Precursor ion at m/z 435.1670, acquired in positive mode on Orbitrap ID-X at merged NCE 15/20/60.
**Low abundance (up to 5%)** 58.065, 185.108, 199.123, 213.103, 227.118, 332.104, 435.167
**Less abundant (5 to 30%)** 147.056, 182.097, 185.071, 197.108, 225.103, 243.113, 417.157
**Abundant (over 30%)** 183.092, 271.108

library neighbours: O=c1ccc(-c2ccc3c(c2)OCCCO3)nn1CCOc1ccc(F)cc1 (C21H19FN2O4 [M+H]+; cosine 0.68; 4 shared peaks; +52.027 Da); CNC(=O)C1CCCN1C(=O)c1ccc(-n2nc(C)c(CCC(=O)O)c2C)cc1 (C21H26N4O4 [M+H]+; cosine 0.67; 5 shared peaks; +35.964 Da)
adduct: [M+H]+
formula: C23H22N4O5
smiles: OC1(CC(C(=O)O)n2cnc3ccccc3c2=O)c2ccccc2N2C(=O)C(C)(C)NC21
name: Tryptoquivaline Q
